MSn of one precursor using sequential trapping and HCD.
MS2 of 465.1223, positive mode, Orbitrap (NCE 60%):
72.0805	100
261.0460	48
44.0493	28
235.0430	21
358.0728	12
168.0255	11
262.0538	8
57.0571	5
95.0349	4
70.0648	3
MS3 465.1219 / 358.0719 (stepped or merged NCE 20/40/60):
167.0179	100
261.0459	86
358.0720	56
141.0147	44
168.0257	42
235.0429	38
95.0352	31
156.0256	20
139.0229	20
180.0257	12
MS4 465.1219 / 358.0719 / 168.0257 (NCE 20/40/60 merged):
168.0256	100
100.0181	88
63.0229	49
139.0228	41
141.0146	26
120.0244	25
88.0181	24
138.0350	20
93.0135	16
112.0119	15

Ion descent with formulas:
C18H19ClF5N6O+, minus C4H10ClN gives C14H9F5N5O+
{"adduct": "[M+H]+", "formula": "C18H18ClF5N6O", "class": "Pyrimidines and pyrimidine derivatives", "smiles": "CNCCCOc1cc(F)c(-c2c(Cl)nc3ncnn3c2NC(C)C(F)(F)F)c(F)c1", "name": "Cevipabulin"}
